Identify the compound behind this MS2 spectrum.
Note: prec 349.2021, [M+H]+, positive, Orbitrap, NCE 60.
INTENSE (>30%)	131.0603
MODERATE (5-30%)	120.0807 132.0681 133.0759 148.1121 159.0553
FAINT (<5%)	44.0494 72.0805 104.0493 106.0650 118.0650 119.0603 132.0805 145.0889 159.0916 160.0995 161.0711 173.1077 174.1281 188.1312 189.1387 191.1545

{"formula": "C21H24N4O", "smiles": "c1ccccc1N1CCN(C(=O)Cc2c[nH]c3ncccc23)C(CC)C1"}
